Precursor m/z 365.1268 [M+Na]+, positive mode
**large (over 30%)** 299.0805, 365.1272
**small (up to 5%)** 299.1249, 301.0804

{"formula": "C19H19FN2O3", "precursor_ion": "C19H19FN2NaO3+", "smiles": "CN(Cc1cccc(F)c1)C(=O)CN1C(=O)C2C3C=CC(C3)C2C1=O", "instrument": "Bruker timsTOF Pro 2", "collision_energy": "20 eV", "ccs": "181.2"}
